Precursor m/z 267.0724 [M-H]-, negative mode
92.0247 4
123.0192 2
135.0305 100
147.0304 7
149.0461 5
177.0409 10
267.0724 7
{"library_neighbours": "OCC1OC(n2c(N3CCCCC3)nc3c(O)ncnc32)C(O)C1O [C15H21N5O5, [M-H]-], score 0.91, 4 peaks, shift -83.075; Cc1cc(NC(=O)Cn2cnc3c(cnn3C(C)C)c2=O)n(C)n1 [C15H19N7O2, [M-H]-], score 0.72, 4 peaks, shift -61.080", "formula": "C10H12N4O5", "class": "Pyrazolo3,4-dpyrimidine glycosides", "name": "(2R,3S,4R,5R)-2-(hydroxymethyl)-5-(4-hydroxypyrazolo[3,4-d]pyrimidin-1-yl)oxolane-3,4-diol", "smiles": "OCC1OC(n2ncc3c(O)ncnc32)C(O)C1O", "instrument": "Orbitrap ID-X", "collision_energy": "NCE 45%"}
